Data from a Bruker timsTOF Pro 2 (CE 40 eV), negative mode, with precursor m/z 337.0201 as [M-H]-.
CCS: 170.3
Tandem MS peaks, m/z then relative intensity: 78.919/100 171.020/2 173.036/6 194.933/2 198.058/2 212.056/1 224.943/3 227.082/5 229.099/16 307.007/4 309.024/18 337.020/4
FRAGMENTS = 309.024 C13H14BrN2O2-, 307.007 C13H12BrN2O2-, 229.099 C13H13N2O2-, 227.082 C13H11N2O2-, 173.036 C9H5N2O2-, 78.919 Br-
FORMULA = C14H15BrN2O3
SMILES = C=C(C)CN(C)C(=O)c1cc2c(cc1Br)NC(=O)CO2
